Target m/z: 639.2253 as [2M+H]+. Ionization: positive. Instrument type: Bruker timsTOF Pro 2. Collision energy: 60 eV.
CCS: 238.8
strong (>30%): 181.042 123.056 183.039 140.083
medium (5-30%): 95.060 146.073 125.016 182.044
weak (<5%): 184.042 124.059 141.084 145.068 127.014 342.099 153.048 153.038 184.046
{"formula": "C16H18ClN3O2", "fragments": "181.042 C10H10ClO+; 140.083 C6H10N3O+; 125.016 C7H6Cl+; 123.056 C6H7N2O+; 95.060 C5H7N2+", "diagnostic_ions": "125.016 = chlorobenzyl", "smiles": "Cc1cc(CC(=O)NC2CCCOc3cc(Cl)ccc32)n[nH]1"}
